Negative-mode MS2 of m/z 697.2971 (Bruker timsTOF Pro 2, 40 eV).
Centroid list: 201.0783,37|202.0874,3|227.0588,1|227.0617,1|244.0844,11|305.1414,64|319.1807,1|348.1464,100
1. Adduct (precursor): [2M-H]-
2. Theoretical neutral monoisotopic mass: 349.1539
3. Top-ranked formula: C19H19N5O2
4. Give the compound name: 3-(carbamoylamino)-N-[1-(2-phenylethyl)-1H-pyrazol-5-yl]benzamide
5. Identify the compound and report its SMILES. NC(=O)Nc1cccc(C(=O)Nc2ccnn2CCc2ccccc2)c1
